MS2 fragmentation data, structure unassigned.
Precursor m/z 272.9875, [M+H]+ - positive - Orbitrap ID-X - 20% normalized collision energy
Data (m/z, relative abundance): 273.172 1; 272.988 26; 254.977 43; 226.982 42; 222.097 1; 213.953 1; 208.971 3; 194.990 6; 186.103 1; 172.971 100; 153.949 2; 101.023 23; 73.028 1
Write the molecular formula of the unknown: C9H9BrN2O3
What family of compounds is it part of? N-arylamides
Proposed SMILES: O=C(O)CCC(=O)Nc1ccc(Br)cn1
Compound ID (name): Bikinin
